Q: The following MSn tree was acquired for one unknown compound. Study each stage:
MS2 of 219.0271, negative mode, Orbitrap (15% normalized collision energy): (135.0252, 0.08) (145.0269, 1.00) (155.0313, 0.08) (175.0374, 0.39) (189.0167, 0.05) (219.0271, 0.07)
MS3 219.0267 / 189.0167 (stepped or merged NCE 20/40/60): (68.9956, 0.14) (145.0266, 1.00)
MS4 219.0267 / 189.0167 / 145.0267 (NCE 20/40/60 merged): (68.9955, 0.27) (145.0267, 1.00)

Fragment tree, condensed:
C9H6F3O3-, minus CH2O gives C8H4F3O2-, minus CO2 gives C7H4F3-
adduct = [M-H]-
formula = C9H7F3O3
smiles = COc1cc(C(F)(F)F)ccc1C(=O)O
name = 2-methoxy-4-(trifluoromethyl)benzoic acid
